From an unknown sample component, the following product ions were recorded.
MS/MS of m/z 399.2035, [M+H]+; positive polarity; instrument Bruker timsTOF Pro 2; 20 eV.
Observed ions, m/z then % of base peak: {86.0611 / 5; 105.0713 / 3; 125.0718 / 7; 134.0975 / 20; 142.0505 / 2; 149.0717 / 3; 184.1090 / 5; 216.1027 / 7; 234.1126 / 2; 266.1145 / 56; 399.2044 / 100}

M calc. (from [M+H]+): 399.2035 - 1.0073 = 398.1962 Da
My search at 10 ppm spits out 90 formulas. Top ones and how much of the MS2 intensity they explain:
C14H26N10O2S +0.3 ppm, 100%
C18H27FN4O5 -0.8 ppm, 100%
C21H26N4O4 +2.1 ppm, 100%
Tied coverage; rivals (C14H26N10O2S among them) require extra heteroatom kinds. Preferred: C21H26N4O4, +2.1 ppm, RDBE 11.
Formulas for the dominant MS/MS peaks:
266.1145 C12H16N3O4+, loss of C9H11N
216.1027 C13H14NO2+, loss of C8H13N3O2
184.1090 C8H14N3O2+, loss of C13H13NO2
149.0717 C8H9N2O+, loss of C13H18N2O3
134.0975 C9H12N+, loss of C12H15N3O4
125.0718 C6H9N2O+, loss of C15H18N2O3
86.0611 C4H8NO+, loss of C17H19N3O3
The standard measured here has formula C21H26N4O4 and structure CCc1nnc(C2CC(O)CN2C(=O)C2CC(=O)N(CCc3ccccc3)C2)o1.
